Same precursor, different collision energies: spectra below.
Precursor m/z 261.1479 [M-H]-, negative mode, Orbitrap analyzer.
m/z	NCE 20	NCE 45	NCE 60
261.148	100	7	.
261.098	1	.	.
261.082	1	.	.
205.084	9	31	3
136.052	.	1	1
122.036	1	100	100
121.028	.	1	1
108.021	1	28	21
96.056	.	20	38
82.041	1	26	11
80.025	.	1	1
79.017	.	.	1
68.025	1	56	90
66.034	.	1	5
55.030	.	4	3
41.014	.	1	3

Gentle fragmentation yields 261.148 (C12H17N6O-) as the main ion, while stronger fragmentation makes 122.036 (C5H4N3O-) the main ion.
{"fragments": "205.084 C8H9N6O-; 122.036 C5H4N3O-; 108.021 C4H2N3O-; 96.056 C4H6N3-; 82.041 C3H4N3-; 68.025 C2H2N3-", "formula": "C12H18N6O", "smiles": "Cc1cc(NC(=O)Cn2cncn2)n(C(C)(C)C)n1"}
